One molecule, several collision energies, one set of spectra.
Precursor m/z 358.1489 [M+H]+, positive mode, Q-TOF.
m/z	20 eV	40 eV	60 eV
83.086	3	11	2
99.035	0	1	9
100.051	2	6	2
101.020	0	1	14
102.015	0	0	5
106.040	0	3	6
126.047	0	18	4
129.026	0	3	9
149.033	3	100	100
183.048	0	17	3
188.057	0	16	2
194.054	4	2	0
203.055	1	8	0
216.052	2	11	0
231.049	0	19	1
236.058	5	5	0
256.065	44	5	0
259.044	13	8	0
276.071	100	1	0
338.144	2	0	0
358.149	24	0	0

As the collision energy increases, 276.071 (C9H9F3N5O2+) gives way to 149.033 (C5H4F3N2+) as the dominant ion.
Q: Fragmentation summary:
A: 276.071 C9H9F3N5O2+; 259.044 C9H6F3N4O2+; 256.065 C9H8F2N5O2+; 231.049 C8H6F3N4O+; 216.052 C9H6N5O2+; 149.033 C5H4F3N2+; 83.086 C6H11+
Q: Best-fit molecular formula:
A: C15H18F3N5O2
Q: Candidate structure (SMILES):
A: O=C(Cc1noc(Cn2ccc(C(F)(F)F)n2)n1)NC1CCCCC1
Q: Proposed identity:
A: N-cyclohexyl-2-(5-{[3-(trifluoromethyl)-1H-pyrazol-1-yl]methyl}-1,2,4-oxadiazol-3-yl)acetamide
